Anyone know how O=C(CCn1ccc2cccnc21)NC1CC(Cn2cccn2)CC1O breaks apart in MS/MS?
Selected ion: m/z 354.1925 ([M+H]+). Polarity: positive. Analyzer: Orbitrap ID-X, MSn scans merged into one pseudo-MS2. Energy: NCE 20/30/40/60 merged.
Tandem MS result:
high [above 30% of base peak]	104.0494 119.0602 131.0603 173.0710
mid [5-30%]	51.0229 55.0178 65.0385 69.0446 77.0385 78.0338 79.0541 92.0494 95.0491 96.0444 96.0806 218.1288
